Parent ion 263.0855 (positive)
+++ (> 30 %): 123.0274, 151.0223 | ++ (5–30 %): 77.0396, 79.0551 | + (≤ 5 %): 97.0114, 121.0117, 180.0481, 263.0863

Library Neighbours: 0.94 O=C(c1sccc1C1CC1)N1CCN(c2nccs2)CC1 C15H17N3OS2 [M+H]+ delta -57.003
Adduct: [M+H]+
Formula: C13H14N2O2S
Precursor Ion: C13H15N2O2S+
Fragments: 180.0481 C9H10NOS+, 151.0223 C8H7OS+, 123.0274 C7H7S+, 97.0114 C5H5S+
Smiles: O=C(NCc1cc(C)on1)c1sccc1C1CC1
Instrument: Bruker timsTOF Pro 2
Collision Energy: 20/40/60 eV combined
Ccs: 156.7
